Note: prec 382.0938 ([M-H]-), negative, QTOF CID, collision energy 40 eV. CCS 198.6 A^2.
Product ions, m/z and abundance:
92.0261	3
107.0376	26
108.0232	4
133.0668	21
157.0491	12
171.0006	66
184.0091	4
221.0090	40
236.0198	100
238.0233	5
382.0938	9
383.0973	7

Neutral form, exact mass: 383.1003
Which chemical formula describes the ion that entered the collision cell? C18H18F2NO4S-
Main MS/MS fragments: 236.0198 C8H8F2NO3S-; 221.0090 C8H7F2O3S-
Give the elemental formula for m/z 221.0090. C8H7F2O3S-
To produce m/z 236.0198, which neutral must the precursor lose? C10H10O
Empirical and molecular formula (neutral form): C18H19F2NO4S
What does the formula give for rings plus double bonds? 9
Which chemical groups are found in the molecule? sulfonamide; benzene ring
What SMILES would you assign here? O=S(=O)(NCC1CCOc2ccccc21)c1ccc(OCC(F)F)cc1
